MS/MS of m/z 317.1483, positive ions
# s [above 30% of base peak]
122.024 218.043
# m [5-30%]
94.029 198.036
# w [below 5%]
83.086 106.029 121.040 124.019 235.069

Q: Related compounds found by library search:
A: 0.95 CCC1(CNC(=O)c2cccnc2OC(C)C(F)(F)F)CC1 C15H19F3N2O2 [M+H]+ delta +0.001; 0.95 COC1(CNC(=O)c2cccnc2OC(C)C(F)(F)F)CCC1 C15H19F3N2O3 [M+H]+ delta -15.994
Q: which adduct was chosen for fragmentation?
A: [M+H]+
Q: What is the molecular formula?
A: C15H19F3N2O2
Q: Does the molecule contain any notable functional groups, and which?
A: amide; pyridine; trifluoromethyl
Q: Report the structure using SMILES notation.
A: N(CC1(C)CCC1)C(=O)c1cccnc1OC(C)C(F)(F)F
Q: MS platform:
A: Bruker timsTOF Pro 2
Q: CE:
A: 40 eV
Q: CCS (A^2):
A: 168.4
